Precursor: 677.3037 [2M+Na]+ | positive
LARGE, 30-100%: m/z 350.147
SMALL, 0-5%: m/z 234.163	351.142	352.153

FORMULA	C18H21N3O3
SMILES	COC(=O)C1CCC(NC(=O)c2cn(-c3ccccc3)cn2)CC1
INSTRUMENT	Bruker timsTOF Pro 2
COLLISION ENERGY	40 eV
CCS	287.6
